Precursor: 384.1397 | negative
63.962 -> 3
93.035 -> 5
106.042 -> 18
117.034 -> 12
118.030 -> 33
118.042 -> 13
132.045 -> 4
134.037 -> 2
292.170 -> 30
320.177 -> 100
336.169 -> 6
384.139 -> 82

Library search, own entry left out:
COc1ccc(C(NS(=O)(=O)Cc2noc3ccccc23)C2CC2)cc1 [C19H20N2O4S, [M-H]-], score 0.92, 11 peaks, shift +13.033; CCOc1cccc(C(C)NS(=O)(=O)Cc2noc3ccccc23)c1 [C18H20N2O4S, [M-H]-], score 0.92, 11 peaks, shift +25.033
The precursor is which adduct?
[M-H]-
Identify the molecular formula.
C20H23N3O3S
Determine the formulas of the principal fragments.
132.045 C8H6NO-, 118.030 C7H4NO-, 117.034 C8H5O-, 63.962 O2S-
Identify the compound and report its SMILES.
O=S(=O)(Cc1noc2ccccc12)NC(C)c1cccc(N2CCCC2)c1
Instrument:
Bruker timsTOF Pro 2
Collision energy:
stepped 20/40/60 eV
Collision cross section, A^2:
190.2
